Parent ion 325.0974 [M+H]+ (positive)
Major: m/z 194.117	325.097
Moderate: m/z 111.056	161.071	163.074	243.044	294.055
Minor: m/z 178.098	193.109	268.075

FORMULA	C13H16N4O4S
PRECURSOR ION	C13H17N4O4S+
SMILES	CN1C(=O)CC(NS(=O)(=O)c2ccco2)C1c1ccnn1C
NAME	N-[(2R,3R)-1-methyl-2-(1-methyl-1H-pyrazol-5-yl)-5-oxopyrrolidin-3-yl]furan-2-sulfonamide
INSTRUMENT	Bruker timsTOF Pro 2
COLLISION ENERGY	20 eV
CCS	172.8
